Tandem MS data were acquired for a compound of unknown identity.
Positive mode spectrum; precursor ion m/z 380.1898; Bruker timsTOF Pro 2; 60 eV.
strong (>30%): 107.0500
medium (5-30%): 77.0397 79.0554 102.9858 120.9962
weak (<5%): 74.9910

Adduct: [M+H]+
Neutral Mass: 379.1817
Precursor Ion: C20H30NO4S+
Formula: C20H29NO4S
Smiles: O=C(CCS(=O)(=O)C1CCCC1)NCc1ccccc1OC1CCCC1
